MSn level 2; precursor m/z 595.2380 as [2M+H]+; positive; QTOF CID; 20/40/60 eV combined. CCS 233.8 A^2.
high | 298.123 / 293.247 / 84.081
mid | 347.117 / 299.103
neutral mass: 297.1147
formula: C13H19N3O3S
smiles: N(C1CCCNC1)S(=O)(=O)c1ccc(C)c(C(N)=O)c1
name: 2-methyl-5-[(piperidin-3-yl)sulfamoyl]benzamide
